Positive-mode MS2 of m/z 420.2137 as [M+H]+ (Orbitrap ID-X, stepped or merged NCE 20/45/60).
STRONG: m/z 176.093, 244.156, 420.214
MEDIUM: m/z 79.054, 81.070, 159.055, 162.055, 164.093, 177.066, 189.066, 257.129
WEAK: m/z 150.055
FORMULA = C22H25N7O2
RDBE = 14
SMILES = COc1ccc2c(=O)n(CC3CCN(c4c(C)c(C)nc5ncnn45)CC3)cnc2c1
